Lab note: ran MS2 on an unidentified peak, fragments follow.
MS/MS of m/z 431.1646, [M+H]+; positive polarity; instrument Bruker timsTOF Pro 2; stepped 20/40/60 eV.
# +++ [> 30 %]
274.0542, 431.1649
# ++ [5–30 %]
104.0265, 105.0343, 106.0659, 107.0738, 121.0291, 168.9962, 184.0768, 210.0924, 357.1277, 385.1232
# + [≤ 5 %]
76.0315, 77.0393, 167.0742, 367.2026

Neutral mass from [M+H]+: 431.1646 - 1.0073 = 430.1573 Da.
There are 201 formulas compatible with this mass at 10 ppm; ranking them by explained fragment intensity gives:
C22H26N2O5S +2.5 ppm, 100%
C22H24ClFN4O2 +0.3 ppm, 98%
C23H28ClN2O2P -0.9 ppm, 98%
C11H22F3N10O3P +1.7 ppm, 98%
C13H27ClN6O8 -1.3 ppm, 71%
Consensus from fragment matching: C22H26N2O5S (+2.5 ppm error, RDBE 11).
Annotated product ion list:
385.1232 C20H21N2O4S+, loss of ethanol (C2H6O)
357.1277 C19H21N2O3S+, loss of C3H6O2
274.0542 C14H12NO3S+, loss of C8H15NO2
184.0768 C12H10NO+, loss of C10H17NO4S
168.9962 C7H5O3S+, loss of C15H22N2O2
107.0738 C7H9N+, loss of C15H18NO5S
106.0659 C7H8N+, loss of C15H19NO5S
105.0343 C7H5O+, loss of C15H22N2O4S; benzoyl
104.0265 C7H4O+, loss of C15H23N2O4S
The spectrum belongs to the C22H26N2O5S compound CCOC(=O)C1CCN(C(=O)c2cccc(S(=O)(=O)N(C)c3ccccc3)c2)CC1.
